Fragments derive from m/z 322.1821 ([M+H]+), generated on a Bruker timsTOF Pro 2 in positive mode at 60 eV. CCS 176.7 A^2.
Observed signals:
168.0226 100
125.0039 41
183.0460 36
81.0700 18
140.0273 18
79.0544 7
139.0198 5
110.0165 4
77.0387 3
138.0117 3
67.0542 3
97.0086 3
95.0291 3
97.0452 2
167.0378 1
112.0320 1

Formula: C18H24FNO3
Groups: amide; methoxy; benzene ring; aryl fluoride
Smiles: COc1ccc(F)c(OC)c1C(=O)NC1CC2CCCC(C2)C1
